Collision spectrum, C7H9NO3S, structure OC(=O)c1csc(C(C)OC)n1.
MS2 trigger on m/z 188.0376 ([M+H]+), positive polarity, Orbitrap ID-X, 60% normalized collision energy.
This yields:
• 56.0493, 3.1
• 56.9791, 100.0
• 59.0489, 16.0 C3H7O+
• 78.0336, 3.2
• 82.9948, 7.3
• 84.9740, 8.0
• 110.0058, 21.5 C5H4NS+
• 138.0120, 16.8
• 156.0113, 37.0 C6H6NO2S+
